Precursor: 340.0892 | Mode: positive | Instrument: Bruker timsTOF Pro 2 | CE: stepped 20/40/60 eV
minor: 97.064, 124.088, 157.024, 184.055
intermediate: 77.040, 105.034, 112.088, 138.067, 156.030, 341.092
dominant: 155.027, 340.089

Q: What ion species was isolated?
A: [M+H]+
Q: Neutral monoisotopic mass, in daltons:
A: 339.0808
Q: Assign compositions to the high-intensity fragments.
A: 155.027 C8H8ClO+, 138.067 C6H8N3O+, 112.088 C5H10N3+, 105.034 C7H5O+, 77.040 C6H5+
Q: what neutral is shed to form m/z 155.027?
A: C7H11N3OS
Q: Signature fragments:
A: 77.040 = phenyl
Q: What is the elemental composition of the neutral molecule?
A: C15H18ClN3O2S
Q: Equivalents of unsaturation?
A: 8
Q: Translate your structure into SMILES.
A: N(C(=O)CSCc1ccc(OC)c(Cl)c1)c1cc(C)nn1C
Q: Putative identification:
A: 2-{[(3-chloro-4-methoxyphenyl)methyl]sulfanyl}-N-(1,3-dimethyl-1H-pyrazol-5-yl)acetamide
